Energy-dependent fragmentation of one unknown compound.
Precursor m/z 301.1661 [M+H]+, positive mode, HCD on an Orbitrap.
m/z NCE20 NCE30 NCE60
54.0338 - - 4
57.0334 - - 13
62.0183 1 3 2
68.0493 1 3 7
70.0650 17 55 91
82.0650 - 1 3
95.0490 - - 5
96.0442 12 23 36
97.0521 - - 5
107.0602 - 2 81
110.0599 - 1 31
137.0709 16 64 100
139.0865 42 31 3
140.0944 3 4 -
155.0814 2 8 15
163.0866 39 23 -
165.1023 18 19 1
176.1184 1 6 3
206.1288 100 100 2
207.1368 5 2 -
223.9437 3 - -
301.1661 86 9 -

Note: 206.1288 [C11H16N3O+] is the top peak at low CE, replaced by 137.0709 [C7H9N2O+] once the energy is high.
Fragments	206.1288 C11H16N3O+, 165.1023 C9H13N2O+, 163.0866 C9H11N2O+, 139.0865 C7H11N2O+, 137.0709 C7H9N2O+, 110.0599 C6H8NO+, 107.0602 C6H7N2+, 96.0442 C5H6NO+
Formula	C16H20N4O2
Smiles	c1cncc(OC2CCN(Cc3n[nH]c4c3COCC4)C2)c1
